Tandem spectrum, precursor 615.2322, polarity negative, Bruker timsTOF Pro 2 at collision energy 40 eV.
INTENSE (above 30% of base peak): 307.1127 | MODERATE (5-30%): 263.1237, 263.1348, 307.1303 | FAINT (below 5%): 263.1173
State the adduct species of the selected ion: [2M-H]-. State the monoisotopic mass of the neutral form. 308.1195. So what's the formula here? C15H20N2O3S. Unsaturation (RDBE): 7.
